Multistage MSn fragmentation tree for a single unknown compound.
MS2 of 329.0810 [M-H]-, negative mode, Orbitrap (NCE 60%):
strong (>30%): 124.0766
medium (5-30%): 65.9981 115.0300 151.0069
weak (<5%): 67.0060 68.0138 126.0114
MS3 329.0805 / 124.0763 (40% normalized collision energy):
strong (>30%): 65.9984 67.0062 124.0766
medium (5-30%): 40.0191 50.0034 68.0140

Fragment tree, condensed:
C16H14ClN4O2-, minus C9H4ClN3O gives C7H10NO-
Formula	C16H15ClN4O2
Name	ESI-09
Smiles	CC(C)(C)c1cc(C(=O)C(C#N)=NNc2cccc(Cl)c2)no1
